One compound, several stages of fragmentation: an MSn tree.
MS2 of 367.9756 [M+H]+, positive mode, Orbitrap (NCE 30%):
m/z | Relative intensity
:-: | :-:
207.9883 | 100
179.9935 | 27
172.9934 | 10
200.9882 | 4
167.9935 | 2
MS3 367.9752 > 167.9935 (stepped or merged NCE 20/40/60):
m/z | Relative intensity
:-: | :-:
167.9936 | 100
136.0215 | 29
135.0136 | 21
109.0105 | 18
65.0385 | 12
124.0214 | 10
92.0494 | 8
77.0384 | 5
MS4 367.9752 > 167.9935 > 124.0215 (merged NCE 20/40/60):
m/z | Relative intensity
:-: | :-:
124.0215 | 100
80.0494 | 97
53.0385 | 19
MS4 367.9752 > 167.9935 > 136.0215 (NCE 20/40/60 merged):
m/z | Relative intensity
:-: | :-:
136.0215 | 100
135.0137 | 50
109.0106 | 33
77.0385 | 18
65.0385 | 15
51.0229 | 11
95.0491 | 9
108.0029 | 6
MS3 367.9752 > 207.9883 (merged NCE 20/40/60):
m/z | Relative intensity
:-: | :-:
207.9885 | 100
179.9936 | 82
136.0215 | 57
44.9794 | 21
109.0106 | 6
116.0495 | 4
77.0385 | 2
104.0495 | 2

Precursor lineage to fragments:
C14H11ClN3OS3+ -(C7H5ClN2OS)-> C7H6NS2+ -(CS)-> C6H6NS+
C14H11ClN3OS3+ -(C7H5ClN2OS)-> C7H6NS2+ -(S)-> C7H6NS+
C14H11ClN3OS3+ -(C5H5ClN2S)-> C9H6NOS2+
1. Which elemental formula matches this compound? C14H10ClN3OS3
2. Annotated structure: O=C(CSc1nc2ccccc2s1)NN=Cc1ccc(Cl)s1
